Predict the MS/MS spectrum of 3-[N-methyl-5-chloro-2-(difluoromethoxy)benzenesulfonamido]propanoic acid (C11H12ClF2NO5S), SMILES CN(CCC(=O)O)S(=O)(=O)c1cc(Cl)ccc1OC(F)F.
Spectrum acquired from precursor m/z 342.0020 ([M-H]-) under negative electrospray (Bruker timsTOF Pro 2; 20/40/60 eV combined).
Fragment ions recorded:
w below 5%: m/z 190.958 342.003
m 5-30%: m/z 125.988 126.995 141.983
s above 30% of base peak: m/z 219.984 269.981
Collision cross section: 160.0
